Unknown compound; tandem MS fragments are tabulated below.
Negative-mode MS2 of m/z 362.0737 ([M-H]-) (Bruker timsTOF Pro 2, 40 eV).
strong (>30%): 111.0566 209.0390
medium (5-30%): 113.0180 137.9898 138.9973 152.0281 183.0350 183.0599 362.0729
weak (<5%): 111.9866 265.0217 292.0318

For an [M-H]- ion, the uncharged species has mass 362.0737 + 1.0073 = 363.0810 Da.
Of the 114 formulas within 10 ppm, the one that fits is C17H18ClN3O2S (+0.4 ppm, RDBE 10).
Subformula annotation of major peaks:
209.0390 C9H9N2O2S-, loss of C8H8ClN
183.0599 C8H11N2OS-, loss of C9H6ClNO
152.0281 C6H6N3S-, loss of C11H11ClO2
138.9973 C5H3N2OS-, loss of C12H14ClNO
113.0180 C4H5N2S-, loss of C13H12ClNO2
Candidate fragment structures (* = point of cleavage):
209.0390 *C(=O)Cc1csc(NC(=O)C(C)C)n1
183.0599 *Cc1csc(NC(=O)C(C)C)n1
113.0180 *Cc1csc(N*)n1
The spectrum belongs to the C17H18ClN3O2S compound CC(C)C(=O)Nc1nc(CC(=O)N2CCc3c(Cl)cccc32)cs1.
